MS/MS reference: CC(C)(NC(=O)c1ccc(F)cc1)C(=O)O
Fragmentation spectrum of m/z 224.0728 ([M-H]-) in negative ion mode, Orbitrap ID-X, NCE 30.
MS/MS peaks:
# intense (above 30% of base peak)
95.0297,180.0823,224.0721
# moderate (5-30%)
85.0290,93.0341,138.0355
# faint (below 5%)
41.9981,139.0195
